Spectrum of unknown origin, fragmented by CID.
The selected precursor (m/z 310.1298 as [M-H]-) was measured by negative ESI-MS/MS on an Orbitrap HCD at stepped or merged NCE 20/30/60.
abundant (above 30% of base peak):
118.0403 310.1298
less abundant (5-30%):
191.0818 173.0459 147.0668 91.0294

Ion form [M-H]-; neutral M computed as 310.1298 + 1.0073 = 311.1371.
Filtering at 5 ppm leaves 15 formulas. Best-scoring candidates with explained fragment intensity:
C11H18ClN9 -0.9 ppm, 73%
C16H17N5O2 -3.7 ppm, 100%
C9H22N5O5P +3.9 ppm, 15%
C14H16F3N5 +4.2 ppm, 73%
C8H19ClFN9O -4.6 ppm, 15%
Result: C16H17N5O2 explains the most MS/MS signal at -3.7 ppm, RDBE 11.
Formulas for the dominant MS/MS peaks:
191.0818 C10H11N2O2-, loss of C6H5N3
173.0459 C8H5N4O-, loss of C8H11NO
147.0668 C7H7N4-, loss of C9H9NO2
118.0403 C6H4N3-, loss of C10H12N2O2
All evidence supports C16H17N5O2 with the connectivity COc1ccc(CNC(=O)NCc2nnc3ccccn23)cc1.
